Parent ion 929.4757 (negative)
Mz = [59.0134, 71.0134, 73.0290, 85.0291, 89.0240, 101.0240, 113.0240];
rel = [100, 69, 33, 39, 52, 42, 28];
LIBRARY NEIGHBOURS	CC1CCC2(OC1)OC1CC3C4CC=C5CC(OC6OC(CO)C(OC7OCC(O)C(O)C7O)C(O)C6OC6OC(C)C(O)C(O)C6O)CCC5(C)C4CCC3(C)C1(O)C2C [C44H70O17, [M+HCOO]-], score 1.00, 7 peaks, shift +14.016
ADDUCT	[M+HCOO]-
FORMULA	C45H72O17
FRAGMENTS	113.0240 C5H5O3-, 101.0240 C4H5O3-, 89.0240 C3H5O3-, 85.0291 C4H5O2-, 73.0290 C3H5O2-, 71.0134 C3H3O2-, 59.0134 C2H3O2-
CLASS	Steroids and steroid derivatives / Steroidal glycosides
NP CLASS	Terpenoids > Steroids
SMILES	CC1CCC2(OC1)OC1CC3C4CC=C5CC(OC6OC(CO)C(OC7OC(C)C(O)C(O)C7O)C(O)C6OC6OC(C)C(O)C(O)C6O)CCC5(C)C4CCC3(C)C1(O)C2C
NAME	Pennogenin 3-O-beta-chacotrioside
REPORTED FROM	Trillium erectum, Trillium camschatcense
INSTRUMENT	Orbitrap ID-X
COLLISION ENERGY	60% (normalized)
